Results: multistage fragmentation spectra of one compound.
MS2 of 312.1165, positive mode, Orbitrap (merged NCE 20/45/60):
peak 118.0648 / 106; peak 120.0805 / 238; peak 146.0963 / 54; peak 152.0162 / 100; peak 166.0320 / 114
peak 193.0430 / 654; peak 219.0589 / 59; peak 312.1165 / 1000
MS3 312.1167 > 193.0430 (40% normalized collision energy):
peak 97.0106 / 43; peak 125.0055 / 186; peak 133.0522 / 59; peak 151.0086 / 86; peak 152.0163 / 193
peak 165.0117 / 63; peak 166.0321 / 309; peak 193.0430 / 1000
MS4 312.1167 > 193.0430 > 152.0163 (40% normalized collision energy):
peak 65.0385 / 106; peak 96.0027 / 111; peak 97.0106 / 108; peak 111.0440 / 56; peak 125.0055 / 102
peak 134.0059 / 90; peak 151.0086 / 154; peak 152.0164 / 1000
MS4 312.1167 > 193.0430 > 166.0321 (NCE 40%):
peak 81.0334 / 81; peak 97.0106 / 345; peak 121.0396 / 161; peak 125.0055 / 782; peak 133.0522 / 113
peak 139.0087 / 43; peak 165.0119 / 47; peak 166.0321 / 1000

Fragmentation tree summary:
C17H18N3OS+ -(C8H9N)-> C9H9N2OS+ -(C2H3N)-> C7H6NOS+
C17H18N3OS+ -(C8H9N)-> C9H9N2OS+ -(CHN)-> C8H8NOS+
Question: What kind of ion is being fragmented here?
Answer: [M+H]+
Question: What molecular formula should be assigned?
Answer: C17H17N3OS
Question: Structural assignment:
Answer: Oc1ccc2nc(N3CCN(c4ccccc4)CC3)sc2c1
Question: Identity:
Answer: 2-(4-phenylpiperazin-1-yl)benzo[d]thiazol-6-ol
